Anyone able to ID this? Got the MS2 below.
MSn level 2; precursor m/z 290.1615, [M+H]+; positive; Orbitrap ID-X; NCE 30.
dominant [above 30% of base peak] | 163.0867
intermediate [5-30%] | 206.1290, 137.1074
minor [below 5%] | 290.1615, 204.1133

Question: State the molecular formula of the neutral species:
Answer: C14H19N5O2
Question: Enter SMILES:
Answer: C(=O)(NC(C)c1nc(C)no1)c1c2c(nn1C)CCCC2
